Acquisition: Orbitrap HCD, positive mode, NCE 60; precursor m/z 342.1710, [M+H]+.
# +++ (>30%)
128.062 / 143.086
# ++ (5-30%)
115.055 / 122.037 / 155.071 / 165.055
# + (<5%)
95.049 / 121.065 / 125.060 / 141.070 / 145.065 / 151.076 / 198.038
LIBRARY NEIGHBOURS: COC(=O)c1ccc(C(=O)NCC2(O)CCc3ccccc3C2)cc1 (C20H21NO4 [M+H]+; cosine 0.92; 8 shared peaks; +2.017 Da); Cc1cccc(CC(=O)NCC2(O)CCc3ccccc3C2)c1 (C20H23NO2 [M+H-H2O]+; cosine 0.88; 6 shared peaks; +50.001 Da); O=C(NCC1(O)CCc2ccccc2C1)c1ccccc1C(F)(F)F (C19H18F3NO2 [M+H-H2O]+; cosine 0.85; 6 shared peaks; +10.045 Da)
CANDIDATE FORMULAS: C14H29Cl2N3O2 (+0.1 ppm), C13H23N7O2S (+1.0 ppm), C12H25ClFN5O3 (+2.1 ppm), C20H23NO4 (+3.0 ppm); 20 CHNOPSFCl formulas within 5 ppm
FORMULA: C20H23NO4
PRECURSOR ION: C20H24NO4+
SMILES: COc1cc(OC)cc(C(=O)NCC2(O)CCc3ccccc3C2)c1
